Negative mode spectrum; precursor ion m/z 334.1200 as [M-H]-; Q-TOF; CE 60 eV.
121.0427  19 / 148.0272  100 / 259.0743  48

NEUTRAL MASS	335.1270
CANDIDATE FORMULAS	C19H17N3O3 (+0.9 ppm), C11H21N5O5S (+2.8 ppm), C11H22ClN7OS (-6.7 ppm); 60 CHNOPSFCl formulas within 10 ppm
FORMULA	C19H17N3O3
RDBE	13
SMILES	c1cc(C(=O)Nc2cc(OC)ccc2NC(C)=O)c2ncccc2c1
